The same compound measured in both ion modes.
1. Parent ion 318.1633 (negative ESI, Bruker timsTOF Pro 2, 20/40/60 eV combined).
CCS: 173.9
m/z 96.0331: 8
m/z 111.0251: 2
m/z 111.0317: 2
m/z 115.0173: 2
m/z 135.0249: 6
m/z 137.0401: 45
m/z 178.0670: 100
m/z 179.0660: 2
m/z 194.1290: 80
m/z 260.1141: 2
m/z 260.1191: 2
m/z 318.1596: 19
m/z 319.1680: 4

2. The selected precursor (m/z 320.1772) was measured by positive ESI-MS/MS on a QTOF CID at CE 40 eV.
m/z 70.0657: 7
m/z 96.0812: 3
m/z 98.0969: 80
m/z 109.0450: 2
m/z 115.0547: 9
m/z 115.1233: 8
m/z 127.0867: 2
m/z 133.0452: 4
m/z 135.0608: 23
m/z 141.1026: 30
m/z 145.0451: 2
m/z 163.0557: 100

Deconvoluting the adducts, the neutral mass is 319.1706 from 318.1633 as [M-H]-, 319.1699 from 320.1772 as [M+H]+.
Composition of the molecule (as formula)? C17H22FN3O2. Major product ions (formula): from the [M+H]+ precursor, 163.0557 C10H8FO+, 141.1026 C7H13N2O+, 135.0608 C9H8F+, 115.0547 C9H7+, 98.0969 C6H12N+. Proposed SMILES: CC(NC(=O)NC1CCN(C)CC1)c1cc2cc(F)ccc2o1.
